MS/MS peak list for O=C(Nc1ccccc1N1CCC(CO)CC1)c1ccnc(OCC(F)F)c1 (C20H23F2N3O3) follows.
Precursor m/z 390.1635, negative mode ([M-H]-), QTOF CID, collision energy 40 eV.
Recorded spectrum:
90.0350 5 C6H4N-
93.0215 36 C5H3NO-
110.0409 8 C6H5FN-
118.0296 81 C7H4NO-
132.0306 3
133.0404 100 C7H5N2O-
138.0358 32 C7H5FNO-
146.0495 3
158.0419 75 C7H6F2NO-
201.1026 13 C12H13N2O-
231.1099 16
324.1284 6
324.1360 6 C18H18N3O3-
324.1624 3
325.1350 4 C19H18FN2O2-
350.1484 11 C20H20N3O3-
370.1550 3 C20H21FN3O3-
370.1610 3
390.1627 32 C20H22F2N3O3-
Ion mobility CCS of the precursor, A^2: 198.9
